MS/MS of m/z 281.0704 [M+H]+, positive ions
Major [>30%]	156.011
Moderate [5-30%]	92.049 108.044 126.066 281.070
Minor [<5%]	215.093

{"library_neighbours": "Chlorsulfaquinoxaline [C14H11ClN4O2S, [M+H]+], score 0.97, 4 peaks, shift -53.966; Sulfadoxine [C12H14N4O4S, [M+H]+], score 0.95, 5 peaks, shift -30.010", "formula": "C11H12N4O3S", "precursor_ion": "C11H13N4O3S+", "fragments": "156.011 C6H6NO2S+; 126.066 C5H8N3O+; 92.049 C6H6N+", "smiles": "COc1nccnc1NS(=O)(=O)c1ccc(N)cc1", "name": "Sulfalene", "instrument": "Orbitrap ID-X", "collision_energy": "20% (normalized)"}
